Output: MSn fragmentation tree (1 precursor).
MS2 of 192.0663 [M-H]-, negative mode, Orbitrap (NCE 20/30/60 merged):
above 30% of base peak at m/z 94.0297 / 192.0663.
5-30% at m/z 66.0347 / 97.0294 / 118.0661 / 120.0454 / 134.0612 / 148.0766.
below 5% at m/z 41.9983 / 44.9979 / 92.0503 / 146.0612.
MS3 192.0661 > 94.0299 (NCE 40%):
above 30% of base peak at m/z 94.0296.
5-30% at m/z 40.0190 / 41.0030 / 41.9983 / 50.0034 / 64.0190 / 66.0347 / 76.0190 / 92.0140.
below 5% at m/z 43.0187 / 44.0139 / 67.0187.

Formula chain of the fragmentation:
C10H10NO3- -(C5H6O2)-> C5H4NO-
- what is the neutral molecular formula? C10H11NO3
- Can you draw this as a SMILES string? O=C(O)c1ccnc(C2CCCO2)c1
- Known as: 2-(Oxolan-2-yl)pyridine-4-carboxylic acid
